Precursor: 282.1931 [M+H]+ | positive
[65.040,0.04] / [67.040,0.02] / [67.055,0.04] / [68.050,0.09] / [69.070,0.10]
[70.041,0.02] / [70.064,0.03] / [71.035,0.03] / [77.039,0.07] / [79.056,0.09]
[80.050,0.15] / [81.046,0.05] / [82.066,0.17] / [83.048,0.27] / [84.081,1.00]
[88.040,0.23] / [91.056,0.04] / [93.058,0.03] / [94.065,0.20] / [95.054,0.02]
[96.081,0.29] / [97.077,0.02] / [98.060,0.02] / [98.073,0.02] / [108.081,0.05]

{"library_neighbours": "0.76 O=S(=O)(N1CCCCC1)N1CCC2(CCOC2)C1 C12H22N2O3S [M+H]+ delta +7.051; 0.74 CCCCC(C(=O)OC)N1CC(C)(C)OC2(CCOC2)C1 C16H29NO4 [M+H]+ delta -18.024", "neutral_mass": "281.1852", "formula": "C13H23N5O2", "fragments": "96.081 C6H10N+, 94.065 C6H8N+, 88.040 C3H6NO2+, 84.081 C5H10N+, 83.048 C5H7O+", "smiles": "C=CC(C)C(NCc1nnnn1C(C)(C)C)C(=O)OC", "instrument": "Bruker timsTOF Pro 2", "collision_energy": "60 eV", "ccs": "236.2"}
